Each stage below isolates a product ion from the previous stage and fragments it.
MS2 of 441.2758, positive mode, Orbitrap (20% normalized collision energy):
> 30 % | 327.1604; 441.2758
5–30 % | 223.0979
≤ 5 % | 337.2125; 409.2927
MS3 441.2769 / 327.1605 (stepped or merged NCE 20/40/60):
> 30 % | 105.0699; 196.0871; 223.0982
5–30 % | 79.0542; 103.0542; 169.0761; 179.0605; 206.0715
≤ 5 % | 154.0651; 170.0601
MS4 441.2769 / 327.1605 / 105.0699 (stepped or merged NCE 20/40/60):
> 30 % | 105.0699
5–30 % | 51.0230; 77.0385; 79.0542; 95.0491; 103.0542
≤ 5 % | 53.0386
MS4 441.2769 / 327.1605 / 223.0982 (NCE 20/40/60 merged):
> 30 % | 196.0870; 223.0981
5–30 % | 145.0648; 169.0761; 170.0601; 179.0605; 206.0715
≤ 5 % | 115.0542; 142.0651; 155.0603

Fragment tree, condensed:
C27H33N6+, minus C6H14N2 gives C21H19N4+, minus C13H10N4 gives C8H9+
C27H33N6+, minus C6H14N2 gives C21H19N4+, minus C8H8 gives C13H11N4+
adduct	[M+H]+
formula	C27H32N6
smiles	CCN1CCN(Cc2ccc(-c3cc4c(NC(C)c5ccccc5)ncnc4[nH]3)cc2)CC1
